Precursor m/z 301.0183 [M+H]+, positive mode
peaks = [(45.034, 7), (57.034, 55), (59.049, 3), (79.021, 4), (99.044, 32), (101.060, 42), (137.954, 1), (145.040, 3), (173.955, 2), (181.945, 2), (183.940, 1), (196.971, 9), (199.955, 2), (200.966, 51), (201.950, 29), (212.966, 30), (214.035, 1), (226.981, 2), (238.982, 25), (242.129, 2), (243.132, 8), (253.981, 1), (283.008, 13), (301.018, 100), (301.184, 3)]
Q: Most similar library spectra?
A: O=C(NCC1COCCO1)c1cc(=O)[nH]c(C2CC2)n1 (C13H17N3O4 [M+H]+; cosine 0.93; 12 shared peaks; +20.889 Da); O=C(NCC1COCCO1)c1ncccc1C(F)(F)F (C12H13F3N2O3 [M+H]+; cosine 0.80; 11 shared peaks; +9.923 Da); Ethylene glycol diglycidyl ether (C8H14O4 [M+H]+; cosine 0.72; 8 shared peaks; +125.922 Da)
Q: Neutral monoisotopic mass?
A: 300.0110
Q: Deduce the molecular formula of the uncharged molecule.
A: C11H13BrN2O3
Q: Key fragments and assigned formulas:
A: 212.966 C7H6BrN2O+; 200.966 C6H6BrN2O+; 101.060 C5H9O2+; 99.044 C5H7O2+; 57.034 C3H5O+
Q: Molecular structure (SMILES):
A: O=C(NCC1COCCO1)c1ncccc1Br
Q: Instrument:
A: Orbitrap ID-X
Q: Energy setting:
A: NCE 20%
